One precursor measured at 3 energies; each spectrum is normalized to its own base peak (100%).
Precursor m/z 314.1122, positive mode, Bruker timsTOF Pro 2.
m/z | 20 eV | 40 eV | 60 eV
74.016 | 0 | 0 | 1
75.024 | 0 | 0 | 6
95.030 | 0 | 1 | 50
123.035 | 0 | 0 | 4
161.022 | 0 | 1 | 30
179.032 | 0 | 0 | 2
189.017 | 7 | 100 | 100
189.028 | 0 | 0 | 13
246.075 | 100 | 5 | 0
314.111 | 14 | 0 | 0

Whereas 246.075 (C11H11F3NO2+) is the most intense fragment under gentle conditions, 189.017 (C8H4F3O2+) prevails under harsh ones.
adduct	[M+H]+
formula	C14H14F3N3O2
smiles	O=C(NCCCn1ccnc1)c1ccc(OC(F)(F)F)cc1
